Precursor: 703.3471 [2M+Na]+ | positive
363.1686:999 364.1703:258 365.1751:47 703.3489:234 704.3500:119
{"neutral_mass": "340.1787", "formula": "C20H24N2O3", "fragments": "363.1686 C20H24N2NaO3+", "instrument": "Bruker timsTOF Pro 2", "collision_energy": "20 eV", "ccs": "283.8"}
